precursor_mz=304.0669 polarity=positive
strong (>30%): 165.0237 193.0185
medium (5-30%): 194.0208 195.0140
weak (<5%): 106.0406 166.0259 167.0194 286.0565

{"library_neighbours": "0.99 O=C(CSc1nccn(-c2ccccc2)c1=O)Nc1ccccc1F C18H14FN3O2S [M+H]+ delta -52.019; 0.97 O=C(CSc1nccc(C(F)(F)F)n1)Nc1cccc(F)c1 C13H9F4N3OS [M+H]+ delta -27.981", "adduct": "[M+H]+", "neutral_mass": "303.0590", "candidate_formulas": "C8H14FNO10 (-1.8 ppm), C13H10FN5OS (+2.0 ppm), C10H14FN5OS2 (-9.1 ppm), C13H7F2N5O2 (+9.4 ppm); 52 CHNOPSFCl formulas within 10 ppm", "formula": "C13H10FN5OS", "smiles": "N#Cc1cnc(SCC(=O)Nc2ccc(F)cc2)nc1N", "name": "2-[(4-amino-5-cyanopyrimidin-2-yl)sulfanyl]-N-(4-fluorophenyl)acetamide", "instrument": "Bruker timsTOF Pro 2", "collision_energy": "20 eV", "ccs": "172.5"}
